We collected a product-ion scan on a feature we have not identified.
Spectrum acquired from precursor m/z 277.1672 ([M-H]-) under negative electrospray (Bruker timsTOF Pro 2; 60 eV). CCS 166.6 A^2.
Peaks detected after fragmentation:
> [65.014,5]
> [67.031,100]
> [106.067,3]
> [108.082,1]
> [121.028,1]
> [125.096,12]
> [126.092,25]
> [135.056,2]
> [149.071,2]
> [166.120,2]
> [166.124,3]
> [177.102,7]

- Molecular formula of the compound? C14H22N4O2
- Does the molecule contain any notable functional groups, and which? amide, pyrazole
- SMILES: CC(Cn1cccn1)(NC(=O)C1CCCCC1)C(N)=O
